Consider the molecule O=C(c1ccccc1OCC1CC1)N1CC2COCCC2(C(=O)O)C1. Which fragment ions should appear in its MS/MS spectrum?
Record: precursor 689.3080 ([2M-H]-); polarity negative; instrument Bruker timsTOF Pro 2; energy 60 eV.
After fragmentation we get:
77.0392 6 = C6H5-, 93.0341 5 = C6H5O-, 190.0882 15 = C11H12NO2-, 246.1157 13 = C14H16NO3-, 300.1627 51 = C18H22NO3-, 344.1511 100 = C19H22NO5-
